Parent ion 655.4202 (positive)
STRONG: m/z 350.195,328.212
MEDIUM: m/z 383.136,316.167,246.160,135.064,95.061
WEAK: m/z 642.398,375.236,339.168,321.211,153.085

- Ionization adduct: [2M+H]+
- Which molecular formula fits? C18H25N5O
- What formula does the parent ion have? C36H51N10O2+
- Structure, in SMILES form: CNc1ccccc1C(=O)N1CCCN(Cc2cnn(C)c2)CC1
- State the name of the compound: N-methyl-2-{4-[(1-methyl-1H-pyrazol-4-yl)methyl]-1,4-diazepane-1-carbonyl}aniline
- MS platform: Bruker timsTOF Pro 2
- Which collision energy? stepped 20/40/60 eV
- Collision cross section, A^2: 243.5
